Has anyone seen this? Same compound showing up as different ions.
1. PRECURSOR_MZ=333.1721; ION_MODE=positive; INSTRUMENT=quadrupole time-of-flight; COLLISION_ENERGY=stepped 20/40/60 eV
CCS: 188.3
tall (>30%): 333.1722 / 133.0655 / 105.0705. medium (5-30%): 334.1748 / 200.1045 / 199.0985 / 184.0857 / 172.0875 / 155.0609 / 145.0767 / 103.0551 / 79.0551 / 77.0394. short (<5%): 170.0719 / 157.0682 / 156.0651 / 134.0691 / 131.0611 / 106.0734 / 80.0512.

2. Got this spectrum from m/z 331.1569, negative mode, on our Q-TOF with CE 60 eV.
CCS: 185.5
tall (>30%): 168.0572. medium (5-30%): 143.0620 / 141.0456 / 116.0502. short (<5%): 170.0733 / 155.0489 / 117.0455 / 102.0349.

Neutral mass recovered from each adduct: 332.1648 from 333.1721 as [M+H]+, 332.1642 from 331.1569 as [M-H]-.
{"formula": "C20H20N4O", "fragments": "from the [M+H]+ precursor, 199.0985 C11H11N4+; 172.0875 C10H10N3+; 155.0609 C10H7N2+; 133.0655 C9H9O+; 105.0705 C8H9+", "smiles": "Cc1cc(C)cc(C(=O)N2CCc3nc[nH]c3C2c2cccnc2)c1"}
